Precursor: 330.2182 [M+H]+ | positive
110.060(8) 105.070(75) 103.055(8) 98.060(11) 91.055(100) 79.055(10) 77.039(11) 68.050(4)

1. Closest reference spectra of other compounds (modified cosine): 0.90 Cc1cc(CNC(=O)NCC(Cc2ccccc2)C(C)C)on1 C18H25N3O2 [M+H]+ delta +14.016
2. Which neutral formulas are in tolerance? C19H27N3O2 (+1.8 ppm), C9H25F2N9O2 (+3.0 ppm), C16H31N3O2S (-8.4 ppm); 20 CHNOPSFCl formulas within 10 ppm
3. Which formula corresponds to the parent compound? C19H27N3O2
4. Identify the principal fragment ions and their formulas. 110.060 C6H8NO+; 105.070 C8H9+; 103.055 C8H7+; 98.060 C5H8NO+; 79.055 C6H7+; 77.039 C6H5+; 68.050 C4H6N+
5. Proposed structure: Cc1noc(C)c1CN(C)C(=O)NC(C)C(C)(C)c1ccccc1
6. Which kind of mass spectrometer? Bruker timsTOF Pro 2
7. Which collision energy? 60 eV
8. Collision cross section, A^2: 172.0
